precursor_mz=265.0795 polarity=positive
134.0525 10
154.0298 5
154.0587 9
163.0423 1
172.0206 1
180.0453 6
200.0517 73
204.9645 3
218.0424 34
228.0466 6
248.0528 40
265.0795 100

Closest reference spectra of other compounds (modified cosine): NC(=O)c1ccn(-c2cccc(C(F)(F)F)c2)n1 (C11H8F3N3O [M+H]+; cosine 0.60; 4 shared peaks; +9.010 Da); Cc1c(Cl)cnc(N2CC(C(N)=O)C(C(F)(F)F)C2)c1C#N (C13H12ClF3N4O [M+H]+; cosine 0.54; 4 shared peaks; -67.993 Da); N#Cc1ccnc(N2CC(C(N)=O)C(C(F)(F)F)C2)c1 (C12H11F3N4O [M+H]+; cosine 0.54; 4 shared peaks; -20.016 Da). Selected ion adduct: [M+H]+. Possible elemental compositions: C10H11F3N2O3 (+0.2 ppm), C7H16Cl2F2N4 (+0.8 ppm), C11H15F2O3P (-1.8 ppm), C14H14FO2P (+2.6 ppm); 15 CHNOPSFCl formulas within 5 ppm. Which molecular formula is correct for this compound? C10H11F3N2O3. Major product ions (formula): 248.0528 C10H9F3NO3+, 228.0466 C10H8F2NO3+, 218.0424 C9H7F3NO2+, 200.0517 C9H8F2NO2+, 154.0298 C7H5FNO2+. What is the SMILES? CC(N)(c1cc([N+](=O)[O-])ccc1F)C(F)(F)CO. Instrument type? Orbitrap ID-X. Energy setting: 20% (normalized).
